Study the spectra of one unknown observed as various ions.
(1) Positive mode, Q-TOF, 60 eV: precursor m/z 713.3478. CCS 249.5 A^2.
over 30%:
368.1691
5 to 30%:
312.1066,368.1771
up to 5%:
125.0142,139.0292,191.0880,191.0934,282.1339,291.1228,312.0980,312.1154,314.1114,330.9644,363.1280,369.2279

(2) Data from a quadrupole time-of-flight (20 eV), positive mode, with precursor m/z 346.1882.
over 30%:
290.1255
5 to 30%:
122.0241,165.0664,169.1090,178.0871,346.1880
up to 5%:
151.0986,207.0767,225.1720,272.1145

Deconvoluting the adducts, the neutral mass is 345.1793 from 713.3478 as [2M+Na]+; 345.1809 from 346.1882 as [M+H]+.
Formula: C17H23N5O3
Fragments: from the [M+H]+ precursor, 290.1255 C13H16N5O3+; 178.0871 C10H12NO2+; 169.1090 C7H13N4O+; 165.0664 C8H9N2O2+; 122.0241 C6H4NO2+
Name: 2-(3-methyl-1H-1,2,4-triazol-5-yl)-4-[2-(2-methylpropoxy)pyridine-3-carbonyl]morpholine
Smiles: Cc1n[nH]c(C2CN(C(=O)c3cccnc3OCC(C)C)CCO2)n1
